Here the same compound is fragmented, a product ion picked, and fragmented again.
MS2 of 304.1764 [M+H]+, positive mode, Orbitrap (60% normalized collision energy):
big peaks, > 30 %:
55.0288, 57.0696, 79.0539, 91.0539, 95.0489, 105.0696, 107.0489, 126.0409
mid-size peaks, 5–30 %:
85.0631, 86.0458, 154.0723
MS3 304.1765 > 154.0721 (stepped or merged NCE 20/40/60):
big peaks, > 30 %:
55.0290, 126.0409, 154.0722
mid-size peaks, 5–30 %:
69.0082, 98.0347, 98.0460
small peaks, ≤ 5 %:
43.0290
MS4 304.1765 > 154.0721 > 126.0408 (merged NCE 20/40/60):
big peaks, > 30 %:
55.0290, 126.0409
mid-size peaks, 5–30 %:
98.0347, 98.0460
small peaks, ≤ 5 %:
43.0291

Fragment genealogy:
C15H22N5O2+ -(C10H14O)-> C5H8N5O+ -(C2H4)-> C3H4N5O+
Question: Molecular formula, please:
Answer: C15H21N5O2
Question: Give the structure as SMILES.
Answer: CCC(C)c1ccc(OCC(=O)Nc2nnn(CC)n2)cc1
